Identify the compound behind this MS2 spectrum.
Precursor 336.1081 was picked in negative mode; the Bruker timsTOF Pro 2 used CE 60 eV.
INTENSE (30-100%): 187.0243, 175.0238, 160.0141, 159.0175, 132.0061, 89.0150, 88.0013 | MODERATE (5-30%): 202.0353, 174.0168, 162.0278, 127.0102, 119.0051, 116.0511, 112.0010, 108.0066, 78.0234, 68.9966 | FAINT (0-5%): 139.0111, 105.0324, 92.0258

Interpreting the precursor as [M-H]- gives M = 336.1081 + 1.0073, i.e. 337.1154 Da.
formula_candidates=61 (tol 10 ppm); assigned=C15H14F3N5O; error=+1.0 ppm; rdbe=10
Explained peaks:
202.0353 C6H3F3N5-, loss of C9H10O
187.0243 C6H2F3N4-, loss of C9H11NO
116.0511 C8H6N-, loss of C7H7F3N4O
68.9966 CF3-, loss of C14H13N5O
Parts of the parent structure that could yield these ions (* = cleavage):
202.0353 *Nc1ccc2nnc(C(F)(F)F)n2n1
187.0243 *c1ccc2nnc(C(F)(F)F)n2n1
116.0511 *Cc1ccccc1CN*
68.9966 *C(F)(F)F
The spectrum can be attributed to N-{[2-(methoxymethyl)phenyl]methyl}-3-(trifluoromethyl)-[1,2,4]triazolo[4,3-b]pyridazin-6-amine, C15H14F3N5O, COCc1ccccc1CNc1ccc2nnc(C(F)(F)F)n2n1.
